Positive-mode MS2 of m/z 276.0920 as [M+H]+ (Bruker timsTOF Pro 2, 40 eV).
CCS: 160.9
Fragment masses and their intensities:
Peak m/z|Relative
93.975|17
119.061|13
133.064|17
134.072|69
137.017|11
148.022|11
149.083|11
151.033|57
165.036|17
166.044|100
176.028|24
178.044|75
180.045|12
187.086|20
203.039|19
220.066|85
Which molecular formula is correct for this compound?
C12H13N5OS
Structure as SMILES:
CCc1nc(CSc2nnc(C)c(C)c2C#N)no1
